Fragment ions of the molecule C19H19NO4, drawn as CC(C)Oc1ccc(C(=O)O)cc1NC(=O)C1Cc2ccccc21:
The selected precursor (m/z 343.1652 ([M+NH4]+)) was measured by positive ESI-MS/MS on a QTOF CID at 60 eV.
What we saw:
Major, >30%: m/z 121.065 [C8H9O+] 136.040 [C7H6NO2+] 161.060 [C10H9O2+]
Moderate, 5-30%: m/z 69.034 77.039 [C6H5+] 91.055 [C7H7+] 105.070 [C8H9+] 115.055 [C9H7+] 117.070 [C9H9+] 128.062 129.071 133.065 [C9H9O+] 137.060 [C8H9O2+] 144.057 [C10H8O+] 145.065 [C10H9O+] 159.081 160.089 175.076 [C11H11O2+] 176.083 [C11H12O2+]
